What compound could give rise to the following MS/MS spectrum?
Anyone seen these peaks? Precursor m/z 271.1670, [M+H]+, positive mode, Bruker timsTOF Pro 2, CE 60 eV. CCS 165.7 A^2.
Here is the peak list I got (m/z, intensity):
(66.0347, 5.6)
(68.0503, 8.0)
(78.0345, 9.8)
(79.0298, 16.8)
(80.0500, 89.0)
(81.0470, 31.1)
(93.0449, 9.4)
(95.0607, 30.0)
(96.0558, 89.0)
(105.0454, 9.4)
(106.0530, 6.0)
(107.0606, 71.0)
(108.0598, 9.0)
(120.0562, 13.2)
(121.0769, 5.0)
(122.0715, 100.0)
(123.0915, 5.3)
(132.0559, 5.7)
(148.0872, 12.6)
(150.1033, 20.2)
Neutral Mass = 270.1593
Formula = C14H18N6
Rdbe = 9
Groups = aniline nitrogen; piperazine
Name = 2,5-dimethyl-3-[4-(pyridazin-3-yl)piperazin-1-yl]pyrazine
Smiles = C1CN(c2cccnn2)CCN1c1nc(C)cnc1C
